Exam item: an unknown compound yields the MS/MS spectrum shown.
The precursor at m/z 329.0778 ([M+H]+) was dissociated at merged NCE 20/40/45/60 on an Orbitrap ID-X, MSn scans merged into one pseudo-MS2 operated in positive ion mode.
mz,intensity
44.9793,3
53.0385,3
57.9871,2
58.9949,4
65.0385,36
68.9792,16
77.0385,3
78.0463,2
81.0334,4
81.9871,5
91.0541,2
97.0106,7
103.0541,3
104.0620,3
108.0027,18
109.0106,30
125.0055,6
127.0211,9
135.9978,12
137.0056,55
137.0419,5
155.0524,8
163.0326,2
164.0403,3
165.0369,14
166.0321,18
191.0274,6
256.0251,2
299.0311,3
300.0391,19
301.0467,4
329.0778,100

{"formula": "C17H16N2OS2", "smiles": "C(=O)(Nc1ccc2nc(C)sc2c1)c1cccc(SCC)c1"}
